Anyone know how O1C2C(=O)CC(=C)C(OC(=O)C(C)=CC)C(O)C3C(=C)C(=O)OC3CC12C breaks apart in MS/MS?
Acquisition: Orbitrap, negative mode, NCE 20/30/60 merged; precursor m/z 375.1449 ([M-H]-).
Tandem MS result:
Mass	99.045	151.076	163.076	171.081	185.097	195.081	198.068	213.091
Relative	1.000	0.021	0.065	0.035	0.028	0.087	0.026	0.093
label	C5H7O2-	-	-	C12H11O-	C13H13O-	C14H11O-	-	C14H13O2-
